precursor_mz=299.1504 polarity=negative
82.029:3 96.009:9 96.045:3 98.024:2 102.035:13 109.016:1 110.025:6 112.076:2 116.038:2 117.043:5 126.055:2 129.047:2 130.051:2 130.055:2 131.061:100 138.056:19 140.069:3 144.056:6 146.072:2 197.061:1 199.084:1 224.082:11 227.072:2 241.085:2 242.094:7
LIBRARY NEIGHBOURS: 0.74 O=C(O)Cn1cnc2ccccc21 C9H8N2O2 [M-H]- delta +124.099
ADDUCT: [M-H]-
CANDIDATE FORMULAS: C16H20N4O2 (-3.2 ppm), C9H25N4O5P (+4.7 ppm), C11H26ClFN4S (+8.7 ppm); 27 CHNOPSFCl formulas within 10 ppm
FORMULA: C16H20N4O2
FRAGMENTS: 138.056 C7H8NO2-; 131.061 C8H7N2-; 102.035 C7H4N-
GROUPS: amide, lactam, benzene ring, imidazole
SMILES: CCN1CC(C(=O)NCc2nc3ccccc3n2C)CC1=O
INSTRUMENT: Bruker timsTOF Pro 2
COLLISION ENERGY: 40 eV
CCS: 187.8
